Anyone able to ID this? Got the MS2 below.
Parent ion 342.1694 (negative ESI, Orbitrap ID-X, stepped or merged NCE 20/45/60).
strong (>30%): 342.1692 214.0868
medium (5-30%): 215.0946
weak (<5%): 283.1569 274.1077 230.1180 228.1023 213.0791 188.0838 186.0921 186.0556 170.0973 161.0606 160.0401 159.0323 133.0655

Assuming [M-H]-, subtracting the adduct gives 342.1694 + 1.0073 = 343.1767 Da for the neutral.
Mass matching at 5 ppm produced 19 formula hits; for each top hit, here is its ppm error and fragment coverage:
C16H21N7O2 +2.9 ppm, 95%
C10H23F2N7O4 -3.7 ppm, 74%
C20H25NO4 -4.9 ppm, 100%
The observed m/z 274.1077 matches C15H16NO4-, which is contained in C20H25NO4 and absent from C16H21N7O2.
The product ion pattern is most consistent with C20H25NO4 (mass error -4.9 ppm, RDBE 9).
Explaining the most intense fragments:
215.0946 C13H13NO2-, loss of C7H11O2
214.0868 C13H12NO2-, loss of C7H12O2
188.0838 C12H12O2-, loss of C8H12NO2
186.0556 C11H8NO2-, loss of C9H16O2
159.0323 C9H5NO2-, loss of C11H19O2
Answer: Cilomilast; C20H25NO4; COc1ccc(C2(C#N)CCC(C(=O)O)CC2)cc1OC1CCCC1
Predicted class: Anisoles
